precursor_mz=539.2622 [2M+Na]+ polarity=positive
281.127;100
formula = C15H18N2O2
instrument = Bruker timsTOF Pro 2
collision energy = 20 eV
ccs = 232.0
